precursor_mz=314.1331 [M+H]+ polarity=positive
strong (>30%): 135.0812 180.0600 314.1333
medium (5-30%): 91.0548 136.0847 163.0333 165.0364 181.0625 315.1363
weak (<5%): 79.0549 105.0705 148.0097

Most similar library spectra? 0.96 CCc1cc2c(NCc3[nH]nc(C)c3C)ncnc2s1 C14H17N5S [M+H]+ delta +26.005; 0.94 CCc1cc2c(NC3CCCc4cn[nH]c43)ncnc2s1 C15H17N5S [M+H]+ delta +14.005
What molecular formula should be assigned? C17H19N3OS
Major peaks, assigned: 180.0600 C8H10N3S+, 163.0333 C8H7N2S+, 135.0812 C9H11O+
Candidate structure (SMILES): CCc1cc2c(NCc3cc(C)c(O)c(C)c3)ncnc2s1
Instrument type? Bruker timsTOF Pro 2
CE: 20/40/60 eV combined
CCS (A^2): 181.8
